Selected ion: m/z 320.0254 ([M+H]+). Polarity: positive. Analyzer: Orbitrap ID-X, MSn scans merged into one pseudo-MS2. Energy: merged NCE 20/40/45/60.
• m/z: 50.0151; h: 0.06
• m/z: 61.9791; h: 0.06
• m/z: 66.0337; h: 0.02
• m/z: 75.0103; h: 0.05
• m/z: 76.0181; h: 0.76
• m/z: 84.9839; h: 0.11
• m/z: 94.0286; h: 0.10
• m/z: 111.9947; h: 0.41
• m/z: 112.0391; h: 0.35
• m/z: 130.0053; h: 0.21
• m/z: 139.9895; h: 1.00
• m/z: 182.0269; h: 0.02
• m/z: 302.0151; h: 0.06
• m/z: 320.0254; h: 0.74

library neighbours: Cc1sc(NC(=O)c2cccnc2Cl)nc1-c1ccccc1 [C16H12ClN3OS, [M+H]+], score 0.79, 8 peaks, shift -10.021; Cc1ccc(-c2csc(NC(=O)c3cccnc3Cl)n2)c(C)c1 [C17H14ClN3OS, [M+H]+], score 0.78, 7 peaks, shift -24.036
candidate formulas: C14H10ClN3O2S (-0.3 ppm), C6H12Cl2FN7OS (-1.2 ppm), C22H6ClN (-2.4 ppm), C8H11F2NO8S (+2.4 ppm), C11H8ClF2N3O4 (+3.1 ppm); 38 CHNOPSFCl formulas within 5 ppm
formula: C14H10ClN3O2S
neutral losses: H2O (water) to 302.0151
rdbe: 11
smiles: COc1ccc2nc(NC(=O)c3cccnc3Cl)sc2c1
